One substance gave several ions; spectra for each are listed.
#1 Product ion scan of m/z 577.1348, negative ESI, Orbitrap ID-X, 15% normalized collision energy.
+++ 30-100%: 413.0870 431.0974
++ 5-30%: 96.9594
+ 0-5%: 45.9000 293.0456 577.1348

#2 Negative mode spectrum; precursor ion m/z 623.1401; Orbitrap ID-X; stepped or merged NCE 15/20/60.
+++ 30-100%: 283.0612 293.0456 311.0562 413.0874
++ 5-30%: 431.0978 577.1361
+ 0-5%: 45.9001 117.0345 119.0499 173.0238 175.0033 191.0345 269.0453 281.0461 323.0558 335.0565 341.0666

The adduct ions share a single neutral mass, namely 578.1421 from 577.1348 as [M-H]-; 578.1419 from 623.1401 as [M+HCOO]-.
Formula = C30H26O12
Fragments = from the [M-H]- precursor, 431.0974 C21H19O10-, 413.0870 C21H17O9-, 293.0456 C17H9O5-
Name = Vitexin 2''-O-p-coumarate
Smiles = O=C(C=Cc1ccc(O)cc1)OC1C(c2c(O)cc(O)c3c(=O)cc(-c4ccc(O)cc4)oc23)OC(CO)C(O)C1O
